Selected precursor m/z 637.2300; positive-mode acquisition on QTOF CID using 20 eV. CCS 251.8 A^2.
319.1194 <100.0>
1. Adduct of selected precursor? [2M+H]+
2. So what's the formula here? C18H14N4O2
3. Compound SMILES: O=C1NCc2ccc(NC(=O)c3c[nH]nc3-c3ccccc3)cc21
